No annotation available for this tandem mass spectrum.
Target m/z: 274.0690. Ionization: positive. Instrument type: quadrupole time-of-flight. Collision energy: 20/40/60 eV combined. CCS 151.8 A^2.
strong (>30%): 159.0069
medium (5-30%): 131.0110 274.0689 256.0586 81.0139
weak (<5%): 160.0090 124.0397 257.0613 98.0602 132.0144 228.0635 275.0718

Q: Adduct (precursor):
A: [M+H]+
Q: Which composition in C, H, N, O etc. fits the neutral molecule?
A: C12H10F3NO3
Q: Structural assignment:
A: c1cc(F)c(F)c(F)c1C(=O)N1CCC(C(=O)O)C1
